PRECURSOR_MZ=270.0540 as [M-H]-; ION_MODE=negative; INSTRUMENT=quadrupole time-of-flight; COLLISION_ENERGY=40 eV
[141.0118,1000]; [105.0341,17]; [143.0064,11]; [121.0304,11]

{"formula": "C12H14ClNO4", "fragments": "141.0118 C7H6ClO-", "smiles": "Cc1cc(Cl)ccc1OCC(=O)N(C)CC(=O)O"}
